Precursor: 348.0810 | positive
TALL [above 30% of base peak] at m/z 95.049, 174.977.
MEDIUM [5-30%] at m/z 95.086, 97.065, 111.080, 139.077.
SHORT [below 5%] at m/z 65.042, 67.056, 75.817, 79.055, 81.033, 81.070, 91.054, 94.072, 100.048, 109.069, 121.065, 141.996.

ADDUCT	[M+H]+
CANDIDATE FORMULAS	C15H16ClF2NO4 (+0.4 ppm), C12H18F4NO2PS (+1.5 ppm), C10H19ClFN3O5S (+5.5 ppm), C8H19ClFN7OS2 (-8.0 ppm), C17H12F3N3S (+9.6 ppm); 103 CHNOPSFCl formulas within 10 ppm
FORMULA	C15H16ClF2NO4
FRAGMENTS	174.977 C7H2ClF2O+; 97.065 C6H9O+; 95.049 C6H7O+
SMILES	O=C(NCC(C(=O)O)C1CCOCC1)c1cc(F)c(F)cc1Cl
INSTRUMENT	Bruker timsTOF Pro 2
COLLISION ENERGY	40 eV
CCS	249.0
